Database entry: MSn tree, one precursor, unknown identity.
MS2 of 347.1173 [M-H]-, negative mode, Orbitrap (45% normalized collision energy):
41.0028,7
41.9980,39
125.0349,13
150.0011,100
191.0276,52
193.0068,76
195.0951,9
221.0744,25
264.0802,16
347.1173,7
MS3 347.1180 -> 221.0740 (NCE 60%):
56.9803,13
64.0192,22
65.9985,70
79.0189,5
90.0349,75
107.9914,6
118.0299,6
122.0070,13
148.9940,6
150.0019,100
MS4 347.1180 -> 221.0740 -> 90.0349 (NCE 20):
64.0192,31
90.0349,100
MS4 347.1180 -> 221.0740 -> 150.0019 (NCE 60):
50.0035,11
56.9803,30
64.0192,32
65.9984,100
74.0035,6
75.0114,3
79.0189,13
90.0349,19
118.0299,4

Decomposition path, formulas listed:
C16H19N4O3S- -(C5H6N2O2)-> C11H13N2OS- -(C4H9N)-> C7H4NOS-
formula	C16H20N4O3S
smiles	Cc1cc(C(=O)Nc2sc3c(c2C(N)=O)CCN(C(C)C)C3)no1
